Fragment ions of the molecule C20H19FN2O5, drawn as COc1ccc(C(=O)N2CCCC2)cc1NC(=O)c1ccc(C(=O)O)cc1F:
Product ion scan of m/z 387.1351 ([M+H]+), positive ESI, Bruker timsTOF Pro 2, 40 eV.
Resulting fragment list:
    (369.125,4%) (C20H18FN2O4+)
    (316.062,47%) (C16H11FNO5+)
    (300.067,23%) (C16H11FNO4+)
    (288.067,8%) (C15H11FNO4+)
    (273.043,4%)
    (167.015,100%) (C8H4FO3+)
    (150.056,4%)
    (139.020,3%) (C7H4FO2+)
    (98.061,5%) (C5H8NO+)
    (83.030,2%)
CCS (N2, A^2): 196.7
